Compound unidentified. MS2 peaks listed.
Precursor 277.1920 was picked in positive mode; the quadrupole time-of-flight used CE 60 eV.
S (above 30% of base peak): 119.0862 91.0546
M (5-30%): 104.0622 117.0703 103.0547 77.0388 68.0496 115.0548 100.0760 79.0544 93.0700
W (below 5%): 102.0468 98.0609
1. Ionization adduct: [M+H]+
2. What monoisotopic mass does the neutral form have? 276.1838
3. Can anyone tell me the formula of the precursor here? C16H25N2O2+
4. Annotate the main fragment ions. 119.0862 C9H11+, 117.0703 C9H9+, 104.0622 C8H8+, 103.0547 C8H7+, 91.0546 C7H7+
5. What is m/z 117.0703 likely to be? C9H9+
6. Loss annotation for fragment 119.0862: C7H14N2O2
7. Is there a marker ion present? 91.0546 = benzyl/tropylium, 77.0388 = phenyl
8. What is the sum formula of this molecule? C16H24N2O2
9. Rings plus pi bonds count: 6
10. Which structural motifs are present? amide; methoxy; secondary amine; benzene ring; pyrrolidine
11. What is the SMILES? COC1CNC(C(=O)N(C)Cc2cc(C)ccc2C)C1
